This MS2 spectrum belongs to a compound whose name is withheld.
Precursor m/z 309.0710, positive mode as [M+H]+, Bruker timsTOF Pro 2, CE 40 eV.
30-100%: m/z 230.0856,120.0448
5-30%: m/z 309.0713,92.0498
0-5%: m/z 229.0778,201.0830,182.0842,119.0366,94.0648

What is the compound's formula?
C14H13FN2O3S
What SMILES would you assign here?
Cc1ncccc1C(=O)Nc1ccc(S(C)(=O)=O)c(F)c1
